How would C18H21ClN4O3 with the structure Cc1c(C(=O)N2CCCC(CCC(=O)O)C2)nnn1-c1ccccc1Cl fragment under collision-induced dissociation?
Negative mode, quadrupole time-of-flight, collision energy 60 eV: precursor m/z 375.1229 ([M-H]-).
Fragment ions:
m/z  интенсивность  отнесение
80.050  0.08  C5H6N-
82.028  0.09  C4H4NO-
82.066  0.11  C5H8N-
90.035  0.12  C6H4N-
126.011  0.61
154.087  1.00  C8H12NO2-
156.044  0.09
164.028  0.56
170.047  0.26
175.010  0.11
177.024  0.17  C9H6ClN2-
182.034  0.13
191.013  0.07
191.018  0.08
192.020  0.14
194.117  0.07
209.071  0.13
218.040  0.11
219.031  0.12
245.047  0.10
